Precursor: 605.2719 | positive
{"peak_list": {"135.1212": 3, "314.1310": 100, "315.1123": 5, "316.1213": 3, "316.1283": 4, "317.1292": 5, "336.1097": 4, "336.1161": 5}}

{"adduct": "[2M+Na]+", "formula": "C15H21N3OS", "smiles": "CCc1n[nH]c(=O)c(-c2nc(C(C)(C)C)cs2)c1CC", "instrument": "Bruker timsTOF Pro 2", "collision_energy": "60 eV", "ccs": "245.2"}
